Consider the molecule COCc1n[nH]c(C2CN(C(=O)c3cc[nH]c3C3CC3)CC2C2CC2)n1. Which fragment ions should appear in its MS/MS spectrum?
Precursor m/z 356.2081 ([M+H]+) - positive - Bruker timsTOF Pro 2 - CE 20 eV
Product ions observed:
strong (>30%): 223.1557 134.0606
medium (5-30%): 356.2086 106.0658
weak (<5%): 249.1353
